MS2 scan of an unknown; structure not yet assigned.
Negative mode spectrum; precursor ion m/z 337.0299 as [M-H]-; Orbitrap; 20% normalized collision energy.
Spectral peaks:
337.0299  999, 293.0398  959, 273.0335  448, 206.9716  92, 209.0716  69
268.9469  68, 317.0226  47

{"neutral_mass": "338.0373", "neutral_losses": "FH (hydrogen fluoride) to 317.0226; CO2 (carbon dioxide) to 293.0398", "formula": "C14H11FN2O5S", "rdbe": "10", "smiles": "O=C(O)c1ccc(S(=O)(=O)Nc2ccccc2C(N)=O)c(F)c1"}
